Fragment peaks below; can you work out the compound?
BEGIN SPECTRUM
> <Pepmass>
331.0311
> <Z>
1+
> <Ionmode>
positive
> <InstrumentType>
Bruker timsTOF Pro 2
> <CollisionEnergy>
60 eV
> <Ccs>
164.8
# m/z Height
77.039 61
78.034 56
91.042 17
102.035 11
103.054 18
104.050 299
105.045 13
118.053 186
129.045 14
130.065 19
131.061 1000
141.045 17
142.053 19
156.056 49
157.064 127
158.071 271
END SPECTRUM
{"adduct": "[M+H]+", "formula": "C13H11BrN6", "smiles": "Brc1cncnc1NCc1cccnc1-n1cccn1"}
